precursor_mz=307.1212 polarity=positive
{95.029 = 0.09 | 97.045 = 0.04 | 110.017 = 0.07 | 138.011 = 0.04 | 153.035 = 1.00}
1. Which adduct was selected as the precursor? [M+H]+
2. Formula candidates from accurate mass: C15H19N2O3P (+1.9 ppm), C13H23Cl2F3 (+3.4 ppm), C14H15FN4O3 (+3.6 ppm), C14H15F5N2 (-5.3 ppm), C9H21F2N2O5P (-5.5 ppm); 45 CHNOPSFCl formulas within 10 ppm
3. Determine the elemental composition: C14H15FN4O3
4. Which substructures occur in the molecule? amide, methoxy, benzene ring, aryl fluoride
5. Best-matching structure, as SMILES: COc1ccc(F)cc1C(=O)NC1CCOC1c1ncn[nH]1
6. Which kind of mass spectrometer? Bruker timsTOF Pro 2
7. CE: 40 eV
8. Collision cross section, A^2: 166.3
